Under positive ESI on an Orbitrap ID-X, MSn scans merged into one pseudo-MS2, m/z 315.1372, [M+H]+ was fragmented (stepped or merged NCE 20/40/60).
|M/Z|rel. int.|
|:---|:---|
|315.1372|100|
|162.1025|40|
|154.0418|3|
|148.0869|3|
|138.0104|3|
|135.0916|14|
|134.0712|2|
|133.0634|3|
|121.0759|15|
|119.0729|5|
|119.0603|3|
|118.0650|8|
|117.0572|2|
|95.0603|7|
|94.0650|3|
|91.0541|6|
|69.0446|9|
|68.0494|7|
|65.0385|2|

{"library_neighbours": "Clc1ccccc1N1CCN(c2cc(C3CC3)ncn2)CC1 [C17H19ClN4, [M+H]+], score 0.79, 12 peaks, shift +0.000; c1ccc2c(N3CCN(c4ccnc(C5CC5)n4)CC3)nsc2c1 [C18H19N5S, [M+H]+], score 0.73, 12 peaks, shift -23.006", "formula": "C17H19ClN4", "fragments": "162.1025 C9H12N3+; 121.0759 C7H9N2+; 118.0650 C8H8N+", "smiles": "Clc1ccc(N2CCN(c3ccnc(C4CC4)n3)CC2)cc1", "name": "4-[4-(4-chlorophenyl)piperazin-1-yl]-2-cyclopropylpyrimidine"}
